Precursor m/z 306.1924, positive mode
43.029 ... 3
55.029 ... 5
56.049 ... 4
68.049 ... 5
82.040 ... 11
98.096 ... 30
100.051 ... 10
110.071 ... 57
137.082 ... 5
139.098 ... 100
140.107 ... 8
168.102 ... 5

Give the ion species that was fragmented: [M+H]+
Which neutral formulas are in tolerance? C15H23N5O2 (-0.2 ppm), C10H24ClN9 (+2.6 ppm), C14H27NO6 (+4.2 ppm); 6 CHNOPSFCl formulas within 5 ppm
Suggest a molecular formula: C15H23N5O2
Major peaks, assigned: 168.102 C9H14NO2+; 140.107 C8H14NO+; 139.098 C6H11N4+; 137.082 C6H9N4+; 110.071 C5H8N3+; 98.096 C6H12N+; 82.040 C3H4N3+; 68.049 C4H6N+
Which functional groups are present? amide; pyrrolidine
Output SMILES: CC(=O)NC1(C(=O)N2CCC(c3ncn[nH]3)C2)CCCCC1
Which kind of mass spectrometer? Orbitrap ID-X, MSn scans merged into one pseudo-MS2
Energy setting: NCE 15/20/40/60 merged
